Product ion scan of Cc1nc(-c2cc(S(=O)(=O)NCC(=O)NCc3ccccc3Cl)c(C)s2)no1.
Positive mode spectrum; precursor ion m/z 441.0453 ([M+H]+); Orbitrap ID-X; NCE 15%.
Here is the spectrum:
[75.055, 4] [125.015, 100] [142.041, 4] [181.052, 36] [226.995, 2] [261.010, 15] [263.040, 5] [305.051, 8] [396.024, 6] [399.034, 5] [441.045, 17]
